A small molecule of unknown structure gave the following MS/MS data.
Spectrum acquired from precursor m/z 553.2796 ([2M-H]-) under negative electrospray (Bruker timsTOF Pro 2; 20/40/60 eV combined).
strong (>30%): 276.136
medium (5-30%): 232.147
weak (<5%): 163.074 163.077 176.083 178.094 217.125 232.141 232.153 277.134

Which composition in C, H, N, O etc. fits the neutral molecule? C14H19N3O3. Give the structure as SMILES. COc1c(C)nc(C2CC2)nc1N1CCC(C(=O)O)C1. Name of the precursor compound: 1-(2-cyclopropyl-5-methoxy-6-methylpyrimidin-4-yl)pyrrolidine-3-carboxylic acid.
